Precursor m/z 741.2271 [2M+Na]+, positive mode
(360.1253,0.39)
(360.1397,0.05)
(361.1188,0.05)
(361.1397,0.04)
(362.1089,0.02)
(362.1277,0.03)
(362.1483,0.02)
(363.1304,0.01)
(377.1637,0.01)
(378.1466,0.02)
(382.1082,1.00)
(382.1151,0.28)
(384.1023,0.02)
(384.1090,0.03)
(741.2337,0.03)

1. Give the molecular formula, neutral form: C19H21NO4S
2. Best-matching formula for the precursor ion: C38H42N2NaO8S2+
3. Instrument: Bruker timsTOF Pro 2
4. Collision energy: 20 eV
5. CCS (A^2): 262.4
